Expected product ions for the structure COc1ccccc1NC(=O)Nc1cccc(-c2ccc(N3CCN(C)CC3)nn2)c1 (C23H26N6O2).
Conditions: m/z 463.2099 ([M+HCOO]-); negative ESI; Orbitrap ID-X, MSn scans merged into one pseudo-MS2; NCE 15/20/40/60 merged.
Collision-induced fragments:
107.038|100, 268.157|59, 417.204|36, 122.061|29, 44.998|5
